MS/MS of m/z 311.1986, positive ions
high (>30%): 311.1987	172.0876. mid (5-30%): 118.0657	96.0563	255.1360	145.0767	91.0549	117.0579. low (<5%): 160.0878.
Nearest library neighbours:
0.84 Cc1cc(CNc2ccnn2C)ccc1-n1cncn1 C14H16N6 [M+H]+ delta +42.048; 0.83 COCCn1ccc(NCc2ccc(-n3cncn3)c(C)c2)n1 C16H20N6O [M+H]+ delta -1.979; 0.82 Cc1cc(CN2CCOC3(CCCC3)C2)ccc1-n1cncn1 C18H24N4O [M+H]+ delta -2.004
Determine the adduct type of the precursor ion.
[M+H]+
Formula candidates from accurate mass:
C14H23FN6O (-1.3 ppm), C17H22N6 (+2.3 ppm), C12H28FN4O2P (-6.7 ppm); 24 CHNOPSFCl formulas within 10 ppm
Molecular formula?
C17H22N6
Notable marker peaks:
91.0549 = benzyl/tropylium
Output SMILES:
Cc1cc(CNc2ccnn2CC(C)C)ccc1-n1cncn1
Which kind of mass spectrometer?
Bruker timsTOF Pro 2
Which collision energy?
stepped 20/40/60 eV
CCS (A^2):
182.6
